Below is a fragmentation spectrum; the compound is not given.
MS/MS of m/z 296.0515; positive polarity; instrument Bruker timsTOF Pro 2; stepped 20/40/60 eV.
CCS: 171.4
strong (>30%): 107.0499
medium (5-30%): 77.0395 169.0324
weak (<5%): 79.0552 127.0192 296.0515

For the [M+H]+ case the neutral comes to 296.0515 - 1.0073 = 295.0442 Da.
Neutral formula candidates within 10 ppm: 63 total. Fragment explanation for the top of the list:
C7H5F4N7O2 +0.5 ppm, 100%
C11H9N3O7 +0.6 ppm, 100%
C14H14ClNO2S +2.9 ppm, 100%
C8H9N9S2 +6.7 ppm, 100%
Tie-break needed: C14H14ClNO2S = C11H9N3O7 on fragment coverage. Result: C14H14ClNO2S (+2.9 ppm, RDBE 8).
Interpretation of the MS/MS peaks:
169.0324 C8H9O2S+, loss of C6H6ClN
77.0395 C6H5+, loss of C8H10ClNO2S; phenyl
Pieces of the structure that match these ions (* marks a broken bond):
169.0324 *Cc1ccc(S(C)(=O)=O)cc1
This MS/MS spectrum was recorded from c1cc(S(C)(=O)=O)ccc1CNc1ccccc1Cl, which has the formula C14H14ClNO2S.
